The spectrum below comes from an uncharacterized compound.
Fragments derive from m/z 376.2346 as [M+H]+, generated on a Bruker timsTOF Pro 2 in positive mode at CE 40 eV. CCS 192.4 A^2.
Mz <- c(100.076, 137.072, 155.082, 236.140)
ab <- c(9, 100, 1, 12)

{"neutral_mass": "375.2270", "precursor_ion": "C19H30N5O3+", "fragments": "236.140 C12H18N3O2+, 137.072 C7H9N2O+, 100.076 C5H10NO+", "formula": "C19H29N5O3", "rdbe": "8", "groups": "amide; methoxy; pyrrolidine; pyrazole", "smiles": "C(C)(C)(C)n1nc(C(=O)N2CC(OC)CC2c2nnc(C)o2)cc1C(C)C"}
